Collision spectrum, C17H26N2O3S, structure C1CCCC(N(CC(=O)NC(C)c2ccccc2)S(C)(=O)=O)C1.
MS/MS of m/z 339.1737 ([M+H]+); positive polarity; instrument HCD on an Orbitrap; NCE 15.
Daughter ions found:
tall: m/z 153.0328,105.0698
medium: m/z 235.1109,257.0958
short: m/z 339.1709,108.0113,218.0814
